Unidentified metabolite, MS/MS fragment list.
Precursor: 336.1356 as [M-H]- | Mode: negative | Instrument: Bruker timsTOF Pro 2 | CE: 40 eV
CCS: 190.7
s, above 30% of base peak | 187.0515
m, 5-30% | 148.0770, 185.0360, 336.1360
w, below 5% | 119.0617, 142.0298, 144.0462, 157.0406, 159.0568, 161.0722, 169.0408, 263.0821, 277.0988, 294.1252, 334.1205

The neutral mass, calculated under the [M-H]- assumption, is 336.1356 + 1.0073 = 337.1429 Da.
Filtering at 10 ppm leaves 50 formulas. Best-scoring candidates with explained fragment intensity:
C19H19N3O3 +0.7 ppm, 100%
C14H20ClN7O +3.2 ppm, 100%
C13H20N7O2P +3.8 ppm, 100%
Equal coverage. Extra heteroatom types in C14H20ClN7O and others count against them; C19H19N3O3 stands (+0.7 ppm, RDBE 12).
Can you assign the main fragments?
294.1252 C17H16N3O2-, loss of C2H2O
187.0515 C10H7N2O2-, loss of C9H11NO
169.0408 C10H5N2O-, loss of C9H13NO2
161.0722 C9H9N2O-, loss of C10H9NO2
159.0568 C9H7N2O-, loss of C10H11NO2
148.0770 C9H10NO-, loss of C10H8N2O2
144.0462 C9H6NO-, loss of C10H12N2O2
ID: CN(C)C(=O)c1cccc(C(=O)Nc2ccc3c(c2)NC(=O)CC3)c1  FORMULA: C19H19N3O3
